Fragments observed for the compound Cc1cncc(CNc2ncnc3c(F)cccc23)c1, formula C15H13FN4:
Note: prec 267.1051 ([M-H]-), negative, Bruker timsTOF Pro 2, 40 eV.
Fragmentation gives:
92.0494 : 47 [C6H6N-]
100.0181 : 70
114.0217 : 91
120.0256 : 158
134.0285 : 92
140.0252 : 139 [C8H2N3-]
141.0335 : 202 [C8H3N3-]
147.0367 : 99 [C8H4FN2-]
149.0515 : 38 [C8H6FN2-]
160.0320 : 1000 [C8H3FN3-]
267.1032 : 47 [C15H12FN4-]
Collision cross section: 173.8
